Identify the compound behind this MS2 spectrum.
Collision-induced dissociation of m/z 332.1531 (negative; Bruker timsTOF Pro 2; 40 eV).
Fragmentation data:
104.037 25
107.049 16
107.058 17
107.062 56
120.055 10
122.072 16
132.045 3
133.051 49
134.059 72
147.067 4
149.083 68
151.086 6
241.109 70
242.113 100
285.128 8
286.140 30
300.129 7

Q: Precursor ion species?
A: [M-H]-
Q: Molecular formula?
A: C16H20FN5O2
Q: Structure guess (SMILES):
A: C(NC(=O)CN1CC(OC)C(c2c[nH]nn2)C1)c1ccccc1F
